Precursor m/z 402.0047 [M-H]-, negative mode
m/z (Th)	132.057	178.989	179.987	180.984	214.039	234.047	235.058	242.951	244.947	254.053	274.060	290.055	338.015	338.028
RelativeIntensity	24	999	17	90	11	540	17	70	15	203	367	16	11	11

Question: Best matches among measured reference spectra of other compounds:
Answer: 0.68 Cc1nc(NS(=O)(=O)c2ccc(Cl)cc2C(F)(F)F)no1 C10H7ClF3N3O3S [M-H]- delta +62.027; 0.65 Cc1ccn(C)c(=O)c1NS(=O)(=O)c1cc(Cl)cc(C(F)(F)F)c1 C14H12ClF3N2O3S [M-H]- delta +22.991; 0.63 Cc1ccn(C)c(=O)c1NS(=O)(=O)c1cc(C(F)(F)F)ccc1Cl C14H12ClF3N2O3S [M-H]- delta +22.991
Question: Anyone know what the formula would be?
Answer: C14H9ClF3N5O2S
Question: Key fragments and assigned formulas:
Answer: 242.951 C7H3ClF3O2S-; 178.989 C7H3ClF3-
Question: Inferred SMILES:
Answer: O=S(=O)(Nc1ccccc1-n1cnnn1)c1cc(C(F)(F)F)ccc1Cl
Question: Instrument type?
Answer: Bruker timsTOF Pro 2
Question: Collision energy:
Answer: 40 eV
Question: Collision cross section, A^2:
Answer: 175.1
